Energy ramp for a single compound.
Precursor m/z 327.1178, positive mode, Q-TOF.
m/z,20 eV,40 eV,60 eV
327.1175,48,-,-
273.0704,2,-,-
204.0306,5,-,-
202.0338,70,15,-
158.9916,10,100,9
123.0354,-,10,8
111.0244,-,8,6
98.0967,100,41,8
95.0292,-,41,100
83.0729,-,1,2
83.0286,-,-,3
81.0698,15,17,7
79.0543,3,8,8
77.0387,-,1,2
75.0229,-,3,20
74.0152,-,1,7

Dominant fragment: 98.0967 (C6H12N+) at low energy, 95.0292 (C6H4F+) at high energy.
Q: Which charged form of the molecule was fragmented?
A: [M+H-CH3OH]+
Q: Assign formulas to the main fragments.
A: 202.0338 C8H9FNO2S+, 158.9916 C6H4FO2S+, 98.0967 C6H12N+, 95.0292 C6H4F+, 81.0698 C6H9+, 75.0229 C6H3+
Q: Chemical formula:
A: C16H23FN2O4S
Q: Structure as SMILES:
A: c1cccc(S(=O)(=O)NC(C)C(=O)NC(C)C(OC)C2CC2)c1F
